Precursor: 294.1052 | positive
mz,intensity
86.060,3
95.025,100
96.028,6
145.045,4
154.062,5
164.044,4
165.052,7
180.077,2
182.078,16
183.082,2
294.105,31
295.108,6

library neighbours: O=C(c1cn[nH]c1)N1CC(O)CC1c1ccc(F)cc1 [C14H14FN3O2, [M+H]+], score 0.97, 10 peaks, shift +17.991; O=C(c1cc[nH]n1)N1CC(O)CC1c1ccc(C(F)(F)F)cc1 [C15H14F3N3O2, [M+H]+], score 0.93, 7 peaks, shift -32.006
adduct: [M+H]+
formula: C14H13F2N3O2
fragments: 182.078 C10H10F2N+, 165.052 C10H7F2+, 164.044 C7H6N3O2+, 154.062 C6H8N3O2+
smiles: O=C(c1cn[nH]c1)N1CC(O)CC1c1ccc(F)c(F)c1
instrument: Bruker timsTOF Pro 2
collision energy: 20/40/60 eV combined
ccs: 163.6
